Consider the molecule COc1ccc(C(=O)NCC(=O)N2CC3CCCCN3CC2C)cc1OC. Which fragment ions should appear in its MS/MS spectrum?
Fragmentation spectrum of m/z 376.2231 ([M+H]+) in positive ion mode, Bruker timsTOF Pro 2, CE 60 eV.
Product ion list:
m/z=77.0389; intensity=135; ion=C6H5+ | m/z=79.0547; intensity=66; ion=C6H7+ | m/z=81.0700; intensity=22; ion=C6H9+ | m/z=84.0808; intensity=25; ion=C5H10N+ | m/z=92.0258; intensity=21 | m/z=94.0417; intensity=100 |
m/z=98.0966; intensity=60; ion=C6H12N+ | m/z=109.0653; intensity=82; ion=C7H9O+ | m/z=121.0291; intensity=44; ion=C7H5O2+ | m/z=122.0364; intensity=144 | m/z=137.0603; intensity=305; ion=C8H9O2+ | m/z=138.1280; intensity=64; ion=C9H16N+ |
m/z=153.1396; intensity=139; ion=C9H17N2+ | m/z=155.1552; intensity=206; ion=C9H19N2+ | m/z=165.0554; intensity=999; ion=C9H9O3+
